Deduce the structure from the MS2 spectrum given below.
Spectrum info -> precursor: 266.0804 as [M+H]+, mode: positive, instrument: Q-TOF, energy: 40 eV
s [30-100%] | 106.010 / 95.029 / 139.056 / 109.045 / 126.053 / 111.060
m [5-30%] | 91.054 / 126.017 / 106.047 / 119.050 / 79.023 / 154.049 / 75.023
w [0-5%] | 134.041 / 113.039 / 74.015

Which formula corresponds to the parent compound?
C11H11F4NO2
Proposed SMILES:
CC(Oc1cccc(F)c1)C(=O)NCC(F)(F)F
